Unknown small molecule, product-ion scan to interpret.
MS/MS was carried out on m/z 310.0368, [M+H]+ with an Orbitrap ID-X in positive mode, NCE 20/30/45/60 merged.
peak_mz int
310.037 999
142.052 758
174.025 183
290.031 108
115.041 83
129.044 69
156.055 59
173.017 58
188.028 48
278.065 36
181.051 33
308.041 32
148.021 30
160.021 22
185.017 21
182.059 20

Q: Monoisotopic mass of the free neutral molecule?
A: 309.0296
Q: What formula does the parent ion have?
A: C12H7F3N5S+
Q: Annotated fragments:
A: 290.031 C12H6F2N5S+
Q: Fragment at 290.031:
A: C12H6F2N5S+
Q: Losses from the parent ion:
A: FH (hydrogen fluoride) to 290.031
Q: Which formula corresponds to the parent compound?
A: C12H6F3N5S
Q: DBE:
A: 11
Q: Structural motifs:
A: benzene ring, indole, trifluoromethyl
Q: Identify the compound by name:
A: 3-[3-(trifluoromethyl)[1,2,4]triazolo[3,4-b][1,3,4]thiadiazol-6-yl]-1H-indole
Q: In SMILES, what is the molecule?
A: FC(F)(F)c1nnc2sc(-c3c[nH]c4ccccc34)nn12
